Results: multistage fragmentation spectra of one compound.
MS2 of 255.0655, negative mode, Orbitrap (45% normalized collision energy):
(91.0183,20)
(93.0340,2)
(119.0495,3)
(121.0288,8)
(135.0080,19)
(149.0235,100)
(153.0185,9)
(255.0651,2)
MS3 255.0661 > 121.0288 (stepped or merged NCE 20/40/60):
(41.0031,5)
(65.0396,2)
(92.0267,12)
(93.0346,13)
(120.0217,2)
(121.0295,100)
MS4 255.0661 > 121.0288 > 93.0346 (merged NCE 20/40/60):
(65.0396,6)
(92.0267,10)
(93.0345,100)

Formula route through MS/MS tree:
C15H11O4- -(C8H6O2)-> C7H5O2- -(CO)-> C6H5O-
Adduct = [M-H]-
Formula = C15H12O4
Smiles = c1cc(O)cc2c1C(=O)C(c1ccc(O)cc1)CO2
Name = s-dihydrodaidzein
Main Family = Fabaceae
